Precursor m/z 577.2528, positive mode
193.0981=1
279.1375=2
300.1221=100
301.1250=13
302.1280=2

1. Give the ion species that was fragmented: [2M+Na]+
2. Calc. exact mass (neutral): 277.1314
3. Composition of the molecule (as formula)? C15H19NO4
4. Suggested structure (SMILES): c1cc(OC)cc(C(C)C(=O)N2CCC(C(=O)O)C2)c1
5. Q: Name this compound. 1-[2-(3-methoxyphenyl)propanoyl]pyrrolidine-3-carboxylic acid
6. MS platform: Bruker timsTOF Pro 2
7. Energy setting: 40 eV
8. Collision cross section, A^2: 221.1
